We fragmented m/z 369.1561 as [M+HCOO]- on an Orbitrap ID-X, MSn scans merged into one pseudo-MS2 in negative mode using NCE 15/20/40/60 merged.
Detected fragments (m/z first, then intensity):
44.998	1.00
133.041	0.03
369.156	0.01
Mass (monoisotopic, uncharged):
324.1586
Any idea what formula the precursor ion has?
C19H21N4O4-
Molecular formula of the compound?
C18H20N4O2
Number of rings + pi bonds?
11
Functional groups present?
urea; benzene ring; furan; pyrazole
Structure, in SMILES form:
c1ccc(CCNC(=O)NCCn2cc(-c3ccco3)cn2)cc1
